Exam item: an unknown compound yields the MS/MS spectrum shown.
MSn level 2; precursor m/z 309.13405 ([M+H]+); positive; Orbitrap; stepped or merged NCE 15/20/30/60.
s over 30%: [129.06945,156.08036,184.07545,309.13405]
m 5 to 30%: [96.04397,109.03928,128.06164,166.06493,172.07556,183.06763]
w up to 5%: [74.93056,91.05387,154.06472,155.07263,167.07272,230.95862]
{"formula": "C17H16N4O2", "name": "1-METHYL-N-[(2-PHENOXYPYRIDIN-3-YL)METHYL]-1H-PYRAZOLE-5-CARBOXAMIDE", "smiles": "Cn1nccc1C(=O)NCc1cccnc1Oc1ccccc1"}
